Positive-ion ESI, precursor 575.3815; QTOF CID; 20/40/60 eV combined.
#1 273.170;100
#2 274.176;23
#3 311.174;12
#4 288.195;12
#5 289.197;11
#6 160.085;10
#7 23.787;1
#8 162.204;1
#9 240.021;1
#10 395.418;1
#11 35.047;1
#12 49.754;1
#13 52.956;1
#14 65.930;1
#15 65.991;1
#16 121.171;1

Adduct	[2M+H]+
Formula	C18H25NO2
Groups	amide; alcohol; benzene ring
Smiles	O=C(N1CCCC(CO)CC1)C1(Cc2ccccc2)CC1
